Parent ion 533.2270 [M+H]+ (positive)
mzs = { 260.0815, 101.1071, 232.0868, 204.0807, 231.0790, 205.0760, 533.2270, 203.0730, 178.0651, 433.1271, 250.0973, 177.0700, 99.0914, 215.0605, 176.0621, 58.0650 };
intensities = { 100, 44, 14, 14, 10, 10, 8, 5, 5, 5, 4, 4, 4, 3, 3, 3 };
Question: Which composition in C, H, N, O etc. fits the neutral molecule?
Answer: C29H27F3N6O
Question: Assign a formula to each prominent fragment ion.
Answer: 433.1271 C24H16F3N4O+, 260.0815 C16H10N3O+, 232.0868 C15H10N3+, 101.1071 C5H13N2+, 99.0914 C5H11N2+
Question: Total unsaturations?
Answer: 18
Question: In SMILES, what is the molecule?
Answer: Cc1ccc(C(=O)Nc2ccc(CN3CCN(C)CC3)c(C(F)(F)F)c2)cc1C#Cc1cnc2[nH]ncc2c1
Question: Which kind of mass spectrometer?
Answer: Orbitrap ID-X
Question: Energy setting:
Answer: NCE 20/30/60 merged
